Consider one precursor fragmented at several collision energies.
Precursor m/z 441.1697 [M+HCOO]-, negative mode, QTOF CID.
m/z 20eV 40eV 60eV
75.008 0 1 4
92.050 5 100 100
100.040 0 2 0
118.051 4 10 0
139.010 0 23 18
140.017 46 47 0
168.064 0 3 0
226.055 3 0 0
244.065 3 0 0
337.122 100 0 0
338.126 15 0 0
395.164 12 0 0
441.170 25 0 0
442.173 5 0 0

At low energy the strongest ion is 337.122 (C16H21N2O4S-), but at high energy 92.050 (C6H6N-) outgrows it.
formula	C19H28N2O5S
smiles	CC(C)(O)C(O)C(=O)N1CCOC2(CCS(=O)(=Nc3ccccc3)CC2)C1
name	4-(2,3-dihydroxy-3-methylbutanoyl)-9-(phenylimino)-1-oxa-9lambda6-thia-4-azaspiro[5.5]undecan-9-one
